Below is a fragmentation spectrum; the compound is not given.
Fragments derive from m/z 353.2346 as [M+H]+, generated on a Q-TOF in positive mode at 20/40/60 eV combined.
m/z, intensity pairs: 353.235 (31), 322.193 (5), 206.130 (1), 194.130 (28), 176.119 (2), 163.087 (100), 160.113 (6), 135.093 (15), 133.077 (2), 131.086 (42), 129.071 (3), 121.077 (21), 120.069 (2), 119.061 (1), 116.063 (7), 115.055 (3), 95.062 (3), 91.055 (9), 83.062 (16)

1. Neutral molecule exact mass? 352.2263
2. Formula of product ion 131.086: C10H11+
3. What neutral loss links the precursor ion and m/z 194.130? C11H13N
4. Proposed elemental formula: C21H28N4O
5. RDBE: 10
6. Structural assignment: CN1C(=O)CCC(CNCc2cccc(C3CC3)c2)C1c1nccn1C
